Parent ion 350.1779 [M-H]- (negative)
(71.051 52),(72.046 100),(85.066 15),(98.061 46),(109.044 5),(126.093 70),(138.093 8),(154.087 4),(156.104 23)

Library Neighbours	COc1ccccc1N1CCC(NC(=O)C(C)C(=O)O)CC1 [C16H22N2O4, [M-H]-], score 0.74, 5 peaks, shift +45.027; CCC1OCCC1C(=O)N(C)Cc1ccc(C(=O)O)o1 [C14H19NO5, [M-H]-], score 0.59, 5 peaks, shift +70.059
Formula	C19H26FNO4
Fragments	156.104 C8H14NO2-; 154.087 C8H12NO2-; 126.093 C7H12NO-; 109.044 C7H6F-; 98.061 C5H8NO-; 85.066 C5H9O-; 72.046 C3H6NO-; 71.051 C4H7O-
Smiles	CC(CCc1ccccc1F)C(=O)N(CCC(=O)O)C1CCOCC1
Instrument	Bruker timsTOF Pro 2
Collision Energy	60 eV
Ccs	186.9
